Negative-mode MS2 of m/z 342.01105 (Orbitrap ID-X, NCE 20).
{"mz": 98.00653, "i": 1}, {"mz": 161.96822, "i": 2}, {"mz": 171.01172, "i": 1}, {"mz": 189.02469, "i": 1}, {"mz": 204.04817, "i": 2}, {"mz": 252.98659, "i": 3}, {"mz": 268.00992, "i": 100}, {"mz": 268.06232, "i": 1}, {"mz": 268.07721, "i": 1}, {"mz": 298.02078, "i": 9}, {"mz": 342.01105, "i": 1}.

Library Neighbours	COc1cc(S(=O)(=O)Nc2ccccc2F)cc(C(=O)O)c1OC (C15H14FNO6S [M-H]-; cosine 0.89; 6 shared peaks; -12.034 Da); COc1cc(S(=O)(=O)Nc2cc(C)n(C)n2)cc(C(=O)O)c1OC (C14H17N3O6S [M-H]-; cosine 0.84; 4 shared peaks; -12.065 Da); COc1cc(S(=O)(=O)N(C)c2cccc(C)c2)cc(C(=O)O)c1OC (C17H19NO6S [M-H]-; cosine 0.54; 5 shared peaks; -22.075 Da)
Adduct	[M-H]-
Candidate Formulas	C13H13NO6S2 (-0.3 ppm), C9H15ClF4NO2PS (-0.7 ppm), C13H11ClFN3O3S (-3.0 ppm), C7H10ClF4N3O6 (-3.2 ppm); 57 CHNOPSFCl formulas within 5 ppm
Formula	C13H13NO6S2
Fragments	298.02078 C12H12NO4S2-; 268.00992 C11H10NO3S2-
Smiles	COc1cc(S(=O)(=O)Nc2ccsc2)cc(C(=O)O)c1OC
Name	2,3-dimethoxy-5-[(thiophen-3-yl)sulfamoyl]benzoic acid
